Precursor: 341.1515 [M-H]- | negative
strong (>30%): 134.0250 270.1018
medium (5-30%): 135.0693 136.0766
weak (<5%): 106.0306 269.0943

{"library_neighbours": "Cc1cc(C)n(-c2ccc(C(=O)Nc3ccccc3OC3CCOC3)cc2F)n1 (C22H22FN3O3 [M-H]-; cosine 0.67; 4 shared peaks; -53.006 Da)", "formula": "C19H22N2O4", "groups": "amide, benzene ring, pyridine", "name": "2-oxo-N-[4-(oxolan-3-yloxy)phenyl]-6-propyl-1,2-dihydropyridine-4-carboxamide", "smiles": "CCCc1cc(C(=O)Nc2ccc(OC3CCOC3)cc2)cc(=O)[nH]1", "instrument": "Bruker timsTOF Pro 2", "collision_energy": "40 eV", "ccs": "197.5"}
